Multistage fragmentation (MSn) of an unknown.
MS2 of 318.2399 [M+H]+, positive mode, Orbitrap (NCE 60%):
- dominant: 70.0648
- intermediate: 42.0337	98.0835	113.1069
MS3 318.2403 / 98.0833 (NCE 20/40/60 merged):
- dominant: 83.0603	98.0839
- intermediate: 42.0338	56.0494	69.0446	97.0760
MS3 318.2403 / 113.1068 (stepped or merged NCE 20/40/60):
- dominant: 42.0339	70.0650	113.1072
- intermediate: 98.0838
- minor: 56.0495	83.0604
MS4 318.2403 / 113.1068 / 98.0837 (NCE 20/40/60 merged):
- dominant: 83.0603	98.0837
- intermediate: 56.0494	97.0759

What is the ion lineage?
C16H28N7+, minus C11H18N5 gives C5H10N2+
C16H28N7+, minus C10H15N5 gives C6H13N2+, minus CH3 gives C5H10N2+
FORMULA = C16H27N7
NAME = N,N-DIETHYL-5-METHYL-2-[(4-METHYLPIPERAZIN-1-YL)METHYL]-[1,2,4]TRIAZOLO[1,5-A]PYRIMIDIN-7-AMINE
SMILES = CCN(CC)c1cc(C)nc2nc(CN3CCN(C)CC3)nn12
